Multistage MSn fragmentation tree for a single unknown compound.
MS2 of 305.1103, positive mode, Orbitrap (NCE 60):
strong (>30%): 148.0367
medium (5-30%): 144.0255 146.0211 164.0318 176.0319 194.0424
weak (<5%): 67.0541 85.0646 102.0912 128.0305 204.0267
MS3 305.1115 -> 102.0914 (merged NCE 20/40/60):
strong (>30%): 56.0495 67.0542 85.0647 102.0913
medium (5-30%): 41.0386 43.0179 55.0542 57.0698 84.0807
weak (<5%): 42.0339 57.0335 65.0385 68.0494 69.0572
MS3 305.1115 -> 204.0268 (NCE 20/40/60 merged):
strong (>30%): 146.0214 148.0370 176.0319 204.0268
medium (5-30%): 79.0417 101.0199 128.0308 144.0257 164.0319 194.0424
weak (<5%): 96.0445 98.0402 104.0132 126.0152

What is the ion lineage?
C13H16F3N2O3+ -(C8H4F3NO2)-> C5H12NO+
C13H16F3N2O3+ -(C5H11NO)-> C8H5F3NO2+
Note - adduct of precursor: [M+H]+. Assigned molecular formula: C13H15F3N2O3. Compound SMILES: O=C(Cn1cccc(C(F)(F)F)c1=O)NCC1CCCO1.
